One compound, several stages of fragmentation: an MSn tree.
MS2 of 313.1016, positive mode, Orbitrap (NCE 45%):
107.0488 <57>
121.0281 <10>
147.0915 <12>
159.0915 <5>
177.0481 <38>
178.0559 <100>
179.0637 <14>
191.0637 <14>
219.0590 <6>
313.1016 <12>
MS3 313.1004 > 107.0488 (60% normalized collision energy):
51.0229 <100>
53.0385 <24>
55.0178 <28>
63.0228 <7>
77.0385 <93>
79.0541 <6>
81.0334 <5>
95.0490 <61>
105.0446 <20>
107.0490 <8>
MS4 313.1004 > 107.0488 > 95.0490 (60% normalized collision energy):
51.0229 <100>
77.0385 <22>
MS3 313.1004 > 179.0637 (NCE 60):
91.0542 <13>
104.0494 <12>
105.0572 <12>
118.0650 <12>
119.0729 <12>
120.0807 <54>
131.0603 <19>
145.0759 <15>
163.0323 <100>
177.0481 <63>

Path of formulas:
C17H17N2O2S+ -(C10H10N2OS)-> C7H7O+ -(C)-> C6H7O+
C17H17N2O2S+ -(C8H6O2)-> C9H11N2S+
Adduct: [M+H]+
Formula: C17H16N2O2S
Smiles: Cc1cc2nc(SCC(=O)c3ccc(O)cc3)[nH]c2cc1C
